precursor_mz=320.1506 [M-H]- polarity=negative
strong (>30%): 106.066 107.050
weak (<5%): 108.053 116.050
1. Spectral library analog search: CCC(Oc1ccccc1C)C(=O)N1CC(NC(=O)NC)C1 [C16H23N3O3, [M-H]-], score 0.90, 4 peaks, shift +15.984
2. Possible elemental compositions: C17H23NO5 (+0.8 ppm), C18H19N5O (-3.4 ppm), C12H24ClF4N3 (-5.0 ppm), C10H20FN7O4 (+5.6 ppm), C14H27NO5S (-9.7 ppm); 28 CHNOPSFCl formulas within 10 ppm
3. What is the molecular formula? C17H23NO5
4. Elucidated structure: Cc1ccccc1OCC(=O)NCC(C(=O)O)C1CCOCC1
5. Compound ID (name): 3-[2-(2-methylphenoxy)acetamido]-2-(oxan-4-yl)propanoic acid
6. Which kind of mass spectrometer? Bruker timsTOF Pro 2
7. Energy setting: 60 eV
8. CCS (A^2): 177.0
